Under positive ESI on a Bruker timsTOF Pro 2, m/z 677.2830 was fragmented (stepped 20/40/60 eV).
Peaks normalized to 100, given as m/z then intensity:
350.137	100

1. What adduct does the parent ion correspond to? [2M+Na]+
2. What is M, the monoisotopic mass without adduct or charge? 327.1471
3. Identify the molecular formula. C19H21NO4
4. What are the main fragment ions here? 350.137 C19H21NNaO4+
